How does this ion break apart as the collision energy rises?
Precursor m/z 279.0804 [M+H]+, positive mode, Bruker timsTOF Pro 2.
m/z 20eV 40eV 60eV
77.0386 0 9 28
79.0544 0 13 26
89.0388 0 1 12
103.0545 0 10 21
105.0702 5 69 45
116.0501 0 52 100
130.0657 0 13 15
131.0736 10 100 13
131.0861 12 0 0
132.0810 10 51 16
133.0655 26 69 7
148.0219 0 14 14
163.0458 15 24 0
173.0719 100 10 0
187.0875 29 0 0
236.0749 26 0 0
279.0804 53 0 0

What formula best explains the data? C13H14N2O3S. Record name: methyl 2-{[5-(3,4-dimethylphenyl)-1,3,4-oxadiazol-2-yl]sulfanyl}acetate. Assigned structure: COC(=O)CSc1nnc(-c2ccc(C)c(C)c2)o1.
